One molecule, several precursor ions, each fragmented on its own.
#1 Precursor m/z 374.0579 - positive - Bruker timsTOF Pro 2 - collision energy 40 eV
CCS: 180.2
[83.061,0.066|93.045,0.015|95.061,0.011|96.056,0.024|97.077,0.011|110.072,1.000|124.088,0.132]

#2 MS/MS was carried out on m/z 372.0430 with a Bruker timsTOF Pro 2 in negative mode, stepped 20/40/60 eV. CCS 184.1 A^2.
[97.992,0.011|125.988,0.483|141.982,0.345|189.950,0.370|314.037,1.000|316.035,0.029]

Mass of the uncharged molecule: 373.0506 from 374.0579 as [M+H]+, 373.0503 from 372.0430 as [M-H]-.
What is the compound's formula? C14H16ClN3O5S
Determine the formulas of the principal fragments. from the [M-H]- precursor, 314.037 C12H13ClN3O3S-
Which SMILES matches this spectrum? CCN(c1cnn(C)c1)S(=O)(=O)c1ccc(OCC(=O)O)c(Cl)c1
